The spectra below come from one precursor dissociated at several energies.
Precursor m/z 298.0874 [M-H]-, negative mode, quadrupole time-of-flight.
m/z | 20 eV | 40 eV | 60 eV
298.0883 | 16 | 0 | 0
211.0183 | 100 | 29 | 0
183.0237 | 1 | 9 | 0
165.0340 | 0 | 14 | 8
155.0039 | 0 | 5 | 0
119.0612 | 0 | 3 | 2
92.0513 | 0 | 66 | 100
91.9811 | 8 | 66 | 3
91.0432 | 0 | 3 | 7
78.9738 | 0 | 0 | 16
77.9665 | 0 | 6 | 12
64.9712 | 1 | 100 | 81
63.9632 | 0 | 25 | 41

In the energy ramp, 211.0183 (C8H7N2O3S-) starts as the base peak and 92.0513 (C6H6N-) ends as it.
Dominant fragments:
211.0183 C8H7N2O3S-; 165.0340 C4H9N2O3S-; 92.0513 C6H6N-; 91.9811 CH2NO2S-; 78.9738 HNO2S-; 77.9665 NO2S-; 64.9712 HO2S-; 63.9632 O2S-
Neutral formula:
C12H17N3O4S
Deduced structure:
c1ccccc1NC(=O)CNS(=O)(=O)N1CCOCC1
